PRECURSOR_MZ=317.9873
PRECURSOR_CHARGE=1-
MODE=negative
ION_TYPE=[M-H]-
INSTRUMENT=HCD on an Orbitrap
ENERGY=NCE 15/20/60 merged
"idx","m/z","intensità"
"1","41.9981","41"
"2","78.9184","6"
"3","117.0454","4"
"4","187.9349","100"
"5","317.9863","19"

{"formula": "C13H10BrN3O2", "name": "5-BROMO-N-[(1H-INDAZOL-3-YL)METHYL]FURAN-2-CARBOXAMIDE", "smiles": "n1[nH]c(CNC(=O)c2ccc(Br)o2)c2ccccc12"}
